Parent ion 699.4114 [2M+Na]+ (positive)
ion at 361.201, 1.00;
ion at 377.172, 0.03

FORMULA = C20H26N4O
FRAGMENTS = 361.201 C20H26N4NaO+
INSTRUMENT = Bruker timsTOF Pro 2
COLLISION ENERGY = 20 eV
CCS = 251.0
